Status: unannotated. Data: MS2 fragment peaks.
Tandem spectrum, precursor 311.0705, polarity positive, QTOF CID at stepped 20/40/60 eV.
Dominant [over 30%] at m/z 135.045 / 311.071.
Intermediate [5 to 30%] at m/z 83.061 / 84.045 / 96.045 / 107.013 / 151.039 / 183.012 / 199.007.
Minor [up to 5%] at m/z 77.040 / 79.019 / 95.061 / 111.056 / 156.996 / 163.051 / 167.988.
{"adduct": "[M+H]+", "formula": "C13H14N2O5S", "smiles": "Cc1ncoc1CNS(=O)(=O)c1ccc2c(c1)OCCO2", "name": "N-[(4-methyl-1,3-oxazol-5-yl)methyl]-2,3-dihydro-1,4-benzodioxine-6-sulfonamide"}
